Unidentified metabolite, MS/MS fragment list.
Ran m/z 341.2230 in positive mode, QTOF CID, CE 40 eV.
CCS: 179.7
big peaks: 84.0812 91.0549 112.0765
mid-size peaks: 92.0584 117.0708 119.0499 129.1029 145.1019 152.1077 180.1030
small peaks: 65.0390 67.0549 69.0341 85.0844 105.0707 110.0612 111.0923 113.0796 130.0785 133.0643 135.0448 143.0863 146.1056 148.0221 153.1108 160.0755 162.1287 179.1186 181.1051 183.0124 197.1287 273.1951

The [M+H]+ assignment implies a neutral mass of 341.2230 - 1.0073 = 340.2157 Da.
Entry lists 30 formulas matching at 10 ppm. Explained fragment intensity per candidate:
C18H29FN2O3 -1.5 ppm, 91%
C21H28N2O2 +1.9 ppm, 92%
C18H32N2O2S -8.0 ppm, 92%
Equal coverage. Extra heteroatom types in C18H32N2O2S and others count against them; C21H28N2O2 stands (+1.9 ppm, RDBE 9).
Fragment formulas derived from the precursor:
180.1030 C10H14NO2+, loss of C11H15N
152.1077 C9H14NO+, loss of C12H15NO
145.1019 C11H13+, loss of C10H16N2O2
129.1029 C6H13N2O+, loss of C15H16O
119.0499 C8H7O+, loss of C13H22N2O
117.0708 C9H9+, loss of C12H20N2O2
112.0765 C6H10NO+, loss of C15H19NO
91.0549 C7H7+, loss of C14H22N2O2; benzyl/tropylium
84.0812 C5H10N+, loss of C16H19NO2; tetrahydropyridinium (piperidine type)
Explained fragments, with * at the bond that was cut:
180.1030 *C(=O)C1CCCN(C(=O)C2CC2)C1
152.1077 *C1CCCN(C(=O)C2CC2)C1
145.1019 *C(Cc1ccccc1)C1CC1
129.1029 *NC(=O)C1CCCN(*)C1
It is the C21H28N2O2 compound drawn as O=C(NC(Cc1ccccc1)C1CC1)C1CCCN(C(=O)C2CC2)C1.
